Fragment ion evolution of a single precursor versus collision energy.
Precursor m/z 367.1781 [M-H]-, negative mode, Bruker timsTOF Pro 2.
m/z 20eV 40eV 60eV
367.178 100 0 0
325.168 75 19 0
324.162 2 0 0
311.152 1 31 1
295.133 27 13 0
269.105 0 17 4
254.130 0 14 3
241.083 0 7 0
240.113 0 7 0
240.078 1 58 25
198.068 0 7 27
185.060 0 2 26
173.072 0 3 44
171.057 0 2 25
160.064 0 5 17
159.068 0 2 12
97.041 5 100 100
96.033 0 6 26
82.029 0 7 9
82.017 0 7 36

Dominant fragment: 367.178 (C20H23N4O3-) at low energy, 97.041 (C4H5N2O-) at high energy.
FORMULA	C20H24N4O3
SMILES	c12cc(NC(C)C(=O)Nc3cc(C)on3)ccc1N(CC1CC1)C(=O)CC2
